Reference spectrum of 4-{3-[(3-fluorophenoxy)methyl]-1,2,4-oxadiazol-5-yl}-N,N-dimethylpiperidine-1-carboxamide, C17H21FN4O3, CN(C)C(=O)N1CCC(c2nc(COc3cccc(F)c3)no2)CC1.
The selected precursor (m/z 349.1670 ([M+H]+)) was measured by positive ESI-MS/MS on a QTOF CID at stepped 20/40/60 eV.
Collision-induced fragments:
- over 30%: 72.0448 [C3H6NO+], 95.0295 [C6H4F+], 112.0760 [C6H10NO+], 150.0355, 193.0412 [C9H6FN2O2+], 304.1100 [C15H15FN3O3+], 349.1682 [C17H22FN4O3+]
- 5 to 30%: 125.0402 [C7H6FO+]
Collision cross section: 176.6
